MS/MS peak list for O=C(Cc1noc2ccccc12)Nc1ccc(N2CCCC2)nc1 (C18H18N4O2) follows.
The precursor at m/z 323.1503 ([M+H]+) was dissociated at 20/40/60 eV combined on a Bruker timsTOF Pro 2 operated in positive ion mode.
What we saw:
119.0250 8
134.0728 4
148.0514 36
163.1114 5
188.0828 19
190.0985 75
204.1139 4
323.1511 100
CCS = 184.2
